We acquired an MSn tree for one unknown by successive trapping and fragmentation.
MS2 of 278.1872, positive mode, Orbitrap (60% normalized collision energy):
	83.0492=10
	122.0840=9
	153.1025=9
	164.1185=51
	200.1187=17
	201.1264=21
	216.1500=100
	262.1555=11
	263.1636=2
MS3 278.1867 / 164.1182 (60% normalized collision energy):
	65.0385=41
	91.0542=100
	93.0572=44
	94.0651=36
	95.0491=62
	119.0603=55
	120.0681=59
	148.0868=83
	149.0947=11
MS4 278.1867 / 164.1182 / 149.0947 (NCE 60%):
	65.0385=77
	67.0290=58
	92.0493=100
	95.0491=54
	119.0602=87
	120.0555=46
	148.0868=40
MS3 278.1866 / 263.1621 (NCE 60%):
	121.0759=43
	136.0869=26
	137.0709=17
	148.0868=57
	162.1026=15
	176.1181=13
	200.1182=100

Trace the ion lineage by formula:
C15H24N3O2+, minus C6H10O2 gives C9H14N3+, minus CH3 gives C8H11N3+
C15H24N3O2+, minus CH3 gives C14H21N3O2+
- Note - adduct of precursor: [M+H]+
- Deduce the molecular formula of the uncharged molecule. C15H23N3O2
- Resolved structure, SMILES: O=C(O)CC1CCN(c2nc(C)cc(C(C)C)n2)CC1
